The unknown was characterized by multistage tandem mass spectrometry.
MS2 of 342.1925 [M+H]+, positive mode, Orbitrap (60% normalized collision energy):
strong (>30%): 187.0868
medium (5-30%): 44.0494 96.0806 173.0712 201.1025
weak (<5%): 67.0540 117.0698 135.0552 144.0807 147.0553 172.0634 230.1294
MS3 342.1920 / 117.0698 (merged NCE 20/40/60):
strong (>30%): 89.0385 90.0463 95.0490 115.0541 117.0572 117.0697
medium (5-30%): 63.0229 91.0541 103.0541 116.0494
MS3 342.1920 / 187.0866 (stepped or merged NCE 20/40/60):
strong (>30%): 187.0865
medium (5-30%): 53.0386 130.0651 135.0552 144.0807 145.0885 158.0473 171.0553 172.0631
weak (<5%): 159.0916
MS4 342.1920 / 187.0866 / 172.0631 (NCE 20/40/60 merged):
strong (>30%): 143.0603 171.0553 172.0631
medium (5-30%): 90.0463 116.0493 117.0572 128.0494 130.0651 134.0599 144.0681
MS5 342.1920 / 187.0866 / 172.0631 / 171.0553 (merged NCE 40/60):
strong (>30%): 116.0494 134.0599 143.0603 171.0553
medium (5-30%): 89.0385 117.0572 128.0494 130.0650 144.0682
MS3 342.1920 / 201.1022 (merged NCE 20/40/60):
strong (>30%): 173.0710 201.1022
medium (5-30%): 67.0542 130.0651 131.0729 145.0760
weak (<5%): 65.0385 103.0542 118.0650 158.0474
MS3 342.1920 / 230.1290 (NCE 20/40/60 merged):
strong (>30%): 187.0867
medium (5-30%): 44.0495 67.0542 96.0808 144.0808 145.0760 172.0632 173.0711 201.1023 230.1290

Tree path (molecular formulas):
C18H24N5O2+, minus C7H13N3O gives C11H11N2O+, minus CH3 gives C10H8N2O+, minus H gives C10H7N2O+
C18H24N5O2+, minus C6H11N3O gives C12H13N2O+
C18H24N5O2+, minus C5H8N2O gives C13H16N3O+
Question: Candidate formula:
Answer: C18H23N5O2
Question: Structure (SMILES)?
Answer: CC(C)c1noc(CN2CCC(n3c(=O)[nH]c4ccccc43)CC2)n1
